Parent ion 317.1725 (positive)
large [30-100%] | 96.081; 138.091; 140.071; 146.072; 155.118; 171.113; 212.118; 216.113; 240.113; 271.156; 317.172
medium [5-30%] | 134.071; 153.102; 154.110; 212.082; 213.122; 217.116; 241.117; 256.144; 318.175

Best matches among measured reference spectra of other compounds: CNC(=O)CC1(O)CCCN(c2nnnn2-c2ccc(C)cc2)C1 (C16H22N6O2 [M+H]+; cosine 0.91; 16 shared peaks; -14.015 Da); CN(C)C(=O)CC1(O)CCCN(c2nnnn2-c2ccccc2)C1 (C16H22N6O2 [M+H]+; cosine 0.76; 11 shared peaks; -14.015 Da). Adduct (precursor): [M+H]+. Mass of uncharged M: 316.1648. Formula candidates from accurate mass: C15H20N6O2 (+1.4 ppm), C20H22F2O (+4.3 ppm), C9H25ClN6O4 (+8.4 ppm); 31 CHNOPSFCl formulas within 10 ppm. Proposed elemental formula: C15H20N6O2. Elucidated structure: CNC(=O)CC1(O)CCCN(c2nnnn2-c2ccccc2)C1. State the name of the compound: 2-[3-hydroxy-1-(1-phenyl-1H-1,2,3,4-tetrazol-5-yl)piperidin-3-yl]-N-methylacetamide. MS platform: Bruker timsTOF Pro 2. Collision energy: 20 eV. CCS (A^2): 171.2.
